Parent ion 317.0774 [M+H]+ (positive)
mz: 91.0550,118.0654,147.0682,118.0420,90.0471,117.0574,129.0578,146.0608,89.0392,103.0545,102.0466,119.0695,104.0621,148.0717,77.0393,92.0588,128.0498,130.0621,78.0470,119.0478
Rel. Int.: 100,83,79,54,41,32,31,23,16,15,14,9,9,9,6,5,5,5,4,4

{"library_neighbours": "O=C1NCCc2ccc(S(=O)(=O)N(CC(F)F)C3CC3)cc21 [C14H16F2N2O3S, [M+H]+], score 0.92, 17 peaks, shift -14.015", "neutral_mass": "316.0693", "formula": "C13H14F2N2O3S", "fragments": "147.0682 C9H9NO+, 129.0578 C9H7N+, 128.0498 C9H6N+, 118.0654 C8H8N+, 117.0574 C8H7N+, 104.0621 C8H8+, 103.0545 C8H7+, 102.0466 C8H6+", "smiles": "O=C1NCCc2ccc(S(=O)(=O)N3CC(F)C(F)C3)cc21", "instrument": "Bruker timsTOF Pro 2", "collision_energy": "60 eV", "ccs": "164.7"}
